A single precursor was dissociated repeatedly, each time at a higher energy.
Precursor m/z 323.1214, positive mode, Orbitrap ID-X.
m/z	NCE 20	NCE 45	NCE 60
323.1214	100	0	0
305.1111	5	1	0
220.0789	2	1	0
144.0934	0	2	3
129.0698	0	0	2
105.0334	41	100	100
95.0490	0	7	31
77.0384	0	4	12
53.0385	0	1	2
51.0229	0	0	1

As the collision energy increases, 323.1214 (C19H19N2OS+) gives way to 105.0334 (C7H5O+) as the dominant ion.
ADDUCT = [M+H]+
FORMULA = C19H18N2OS
SMILES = c1(C)cc(C)cc(C)c1-c1csc(NC(=O)c2ccccc2)n1
NAME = INH6
